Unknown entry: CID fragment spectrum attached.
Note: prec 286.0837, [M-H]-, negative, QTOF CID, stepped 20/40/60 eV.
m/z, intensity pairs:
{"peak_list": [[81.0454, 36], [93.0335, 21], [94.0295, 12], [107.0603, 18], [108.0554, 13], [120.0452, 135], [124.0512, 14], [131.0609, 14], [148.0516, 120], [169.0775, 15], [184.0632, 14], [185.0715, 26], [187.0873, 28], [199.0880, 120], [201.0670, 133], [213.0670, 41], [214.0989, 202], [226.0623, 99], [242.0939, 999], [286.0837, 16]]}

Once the [M-H]- adduct is accounted for, M = 286.0837 + 1.0073 = 287.0910 Da.
Neutral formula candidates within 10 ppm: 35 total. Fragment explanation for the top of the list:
C14H13N3O4 +1.3 ppm, 93%
C7H19ClN5O3P -1.5 ppm, 72%
C10H17F3NO3P +4.0 ppm, 81%
C9H14ClN7O2 +4.3 ppm, 76%
With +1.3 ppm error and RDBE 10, C14H13N3O4 fits the fragments better than the alternatives.
Working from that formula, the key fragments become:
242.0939 C13H12N3O2-, loss of carbon dioxide (CO2)
226.0623 C12H8N3O2-, loss of C2H4O2
214.0989 C12H12N3O-, loss of C2O3
213.0670 C12H9N2O2-, loss of C2H3NO2
148.0516 C7H6N3O-, loss of C7H6O3
120.0452 C7H6NO-, loss of C7H6N2O3
81.0454 C4H5N2-, loss of C10H7NO4
Pieces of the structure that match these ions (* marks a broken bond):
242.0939 *C1c2ccoc2CCN1C(=O)c1ccc(C)nn1
226.0623 *c1ccc(C(=O)N2CCc3occc3C2*)nn1
148.0516 *CN(*)C(=O)c1ccc(C)nn1
120.0452 *C1c2ccoc2CCN1*
Compound: Cc1ccc(C(=O)N2CCc3occc3C2C(=O)O)nn1; Formula: C14H13N3O4
